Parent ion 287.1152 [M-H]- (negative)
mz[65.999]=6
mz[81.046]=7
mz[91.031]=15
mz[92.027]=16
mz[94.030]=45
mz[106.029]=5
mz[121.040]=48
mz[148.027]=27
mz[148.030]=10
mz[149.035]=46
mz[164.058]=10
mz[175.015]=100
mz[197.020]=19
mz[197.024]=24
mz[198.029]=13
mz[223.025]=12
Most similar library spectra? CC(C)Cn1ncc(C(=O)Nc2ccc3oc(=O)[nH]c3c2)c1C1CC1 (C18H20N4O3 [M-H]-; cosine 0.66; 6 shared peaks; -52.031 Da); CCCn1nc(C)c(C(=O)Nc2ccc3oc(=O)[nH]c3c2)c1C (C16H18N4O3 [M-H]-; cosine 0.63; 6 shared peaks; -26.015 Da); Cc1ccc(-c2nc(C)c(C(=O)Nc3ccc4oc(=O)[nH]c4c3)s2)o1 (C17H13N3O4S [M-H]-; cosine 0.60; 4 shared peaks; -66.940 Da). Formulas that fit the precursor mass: C14H16N4O3 (+0.8 ppm), C13H21ClN2O3 (-5.5 ppm), C14H16F4N2 (-8.6 ppm); 28 CHNOPSFCl formulas within 10 ppm. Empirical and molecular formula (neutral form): C14H16N4O3. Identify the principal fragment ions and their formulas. 94.030 C5H4NO-, 92.027 C4H2N3-, 91.031 C5H3N2-. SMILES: COc1ccc(NC(C)=O)cc1NC(=O)c1cnn(C)c1. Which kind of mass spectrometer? Bruker timsTOF Pro 2. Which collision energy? 60 eV. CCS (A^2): 172.3.
